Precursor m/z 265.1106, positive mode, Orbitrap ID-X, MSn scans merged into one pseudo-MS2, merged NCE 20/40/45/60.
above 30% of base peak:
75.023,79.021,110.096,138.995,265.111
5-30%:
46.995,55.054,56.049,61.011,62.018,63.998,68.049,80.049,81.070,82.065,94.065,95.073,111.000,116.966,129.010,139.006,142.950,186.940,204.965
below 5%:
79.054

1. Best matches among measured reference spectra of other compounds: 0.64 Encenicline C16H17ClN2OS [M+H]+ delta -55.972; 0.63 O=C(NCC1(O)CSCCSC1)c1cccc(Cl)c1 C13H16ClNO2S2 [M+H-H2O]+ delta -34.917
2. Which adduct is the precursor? [M+H]+
3. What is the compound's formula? C14H17ClN2O
4. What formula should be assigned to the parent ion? C14H18ClN2O+
5. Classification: Benzenoids > Benzene and substituted derivatives > Benzoic acids and derivatives
6. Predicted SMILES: O=C(NC1CN2CCC1CC2)c1ccc(Cl)cc1
